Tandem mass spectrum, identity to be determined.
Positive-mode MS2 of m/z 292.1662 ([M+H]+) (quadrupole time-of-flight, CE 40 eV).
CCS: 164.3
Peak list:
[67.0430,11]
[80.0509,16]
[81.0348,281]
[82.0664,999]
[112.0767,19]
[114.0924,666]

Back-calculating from [M+H]+, 292.1662 - 1.0073 yields a neutral mass of 291.1589 Da.
Tolerance 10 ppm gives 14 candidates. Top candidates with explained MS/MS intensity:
C8H21N9OS -0.2 ppm, 100%
C12H22FN3O4 -1.8 ppm, 100%
C15H21N3O3 +2.2 ppm, 100%
C13H26NO4P -3.5 ppm, 100%
Coverage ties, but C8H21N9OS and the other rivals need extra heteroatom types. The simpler C15H21N3O3 is right (+2.2 ppm; RDBE 7).
My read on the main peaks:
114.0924 C6H12NO+, loss of C9H10N2O2
82.0664 C5H8N+, loss of C10H14N2O3
81.0348 C5H5O+, loss of C10H17N3O2
Portions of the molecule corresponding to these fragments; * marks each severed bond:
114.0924 *C1CC(OC)CN1C
82.0664 *C1CC(*)N(C)C1
81.0348 *Cc1ccco1
Assigned: (2S,4S)-N-(2-cyanoethyl)-N-[(furan-2-yl)methyl]-4-methoxy-1-methylpyrrolidine-2-carboxamide / C15H21N3O3 / COC1CC(C(=O)N(CCC#N)Cc2ccco2)N(C)C1
